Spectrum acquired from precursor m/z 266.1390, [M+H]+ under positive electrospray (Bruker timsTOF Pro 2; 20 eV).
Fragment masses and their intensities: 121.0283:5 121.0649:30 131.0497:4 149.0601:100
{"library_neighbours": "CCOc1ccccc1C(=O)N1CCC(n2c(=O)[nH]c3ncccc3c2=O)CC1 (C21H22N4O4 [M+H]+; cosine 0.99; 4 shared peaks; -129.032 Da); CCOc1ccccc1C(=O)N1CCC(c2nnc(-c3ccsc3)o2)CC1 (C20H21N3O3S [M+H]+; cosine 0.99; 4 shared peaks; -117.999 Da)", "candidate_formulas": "C14H19NO4 (+1.2 ppm), C12H21F2NOS (+2.0 ppm), C9H20ClN5O2 (+4.4 ppm), C12H24FNS2 (-6.4 ppm), C7H16FN7O3 (+7.0 ppm); 12 CHNOPSFCl formulas within 10 ppm", "formula": "C14H19NO4", "fragments": "149.0601 C9H9O2+; 121.0649 C8H9O+; 121.0283 C7H5O2+", "smiles": "O=C(NC(C(=O)O)C(C)C)c1ccccc1OCC"}
